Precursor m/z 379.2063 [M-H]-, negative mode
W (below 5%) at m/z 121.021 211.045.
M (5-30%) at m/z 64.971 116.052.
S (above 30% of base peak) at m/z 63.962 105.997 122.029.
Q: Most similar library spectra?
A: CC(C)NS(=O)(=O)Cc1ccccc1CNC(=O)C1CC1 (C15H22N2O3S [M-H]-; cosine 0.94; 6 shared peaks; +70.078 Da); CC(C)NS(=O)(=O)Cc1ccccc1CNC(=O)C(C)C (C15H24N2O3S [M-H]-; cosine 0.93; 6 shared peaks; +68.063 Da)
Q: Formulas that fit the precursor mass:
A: C20H32N2O3S (+0.6 ppm), C18H34F2N2S2 (+1.1 ppm), C17H31ClF2N4O (-4.9 ppm), C17H28N6O4 (-9.5 ppm); 51 CHNOPSFCl formulas within 10 ppm
Q: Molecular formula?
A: C20H32N2O3S
Q: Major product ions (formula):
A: 122.029 C3H8NO2S-; 116.052 C8H6N-; 105.997 C2H4NO2S-; 64.971 HO2S-; 63.962 O2S-
Q: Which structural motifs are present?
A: amide; sulfonamide; benzene ring
Q: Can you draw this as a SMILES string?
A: CC(C)NS(=O)(=O)Cc1ccccc1CNC(=O)CCC1CCCCC1
Q: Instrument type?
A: Bruker timsTOF Pro 2
Q: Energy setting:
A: 60 eV
Q: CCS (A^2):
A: 201.0
